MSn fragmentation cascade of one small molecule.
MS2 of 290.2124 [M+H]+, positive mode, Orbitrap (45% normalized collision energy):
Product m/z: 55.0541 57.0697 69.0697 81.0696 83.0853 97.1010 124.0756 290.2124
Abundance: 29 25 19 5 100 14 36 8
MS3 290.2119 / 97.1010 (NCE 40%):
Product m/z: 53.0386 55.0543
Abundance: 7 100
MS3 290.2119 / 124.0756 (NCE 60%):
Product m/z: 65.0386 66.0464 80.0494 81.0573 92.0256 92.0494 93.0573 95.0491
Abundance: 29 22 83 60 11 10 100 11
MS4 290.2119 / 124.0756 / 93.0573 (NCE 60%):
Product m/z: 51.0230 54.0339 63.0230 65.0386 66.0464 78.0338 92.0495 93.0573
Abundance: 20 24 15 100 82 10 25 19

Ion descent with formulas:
C18H28NO2+, minus C11H15NO2 gives C7H13+
C18H28NO2+, minus C11H18O gives C7H10NO+, minus CH3O gives C6H7N+
Q: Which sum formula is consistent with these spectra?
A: C18H27NO2
Q: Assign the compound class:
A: Prenol lipids / Monoterpenoids
Q: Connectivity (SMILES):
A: CC1CCC(C(C)C)C(C(=O)Nc2ccc(OC)cc2)C1
